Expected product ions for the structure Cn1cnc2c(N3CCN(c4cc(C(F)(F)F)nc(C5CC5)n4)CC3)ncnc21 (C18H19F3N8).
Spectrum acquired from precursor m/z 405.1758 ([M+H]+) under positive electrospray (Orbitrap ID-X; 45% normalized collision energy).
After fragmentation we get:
176.093:94[C8H10N5+] 202.109:93[C10H12N5+] 203.104:6 230.090:100[C10H11F3N3+] 256.106:18[C12H13F3N3+] 362.134:2[C16H15F3N7+] 405.176:10[C18H20F3N8+]
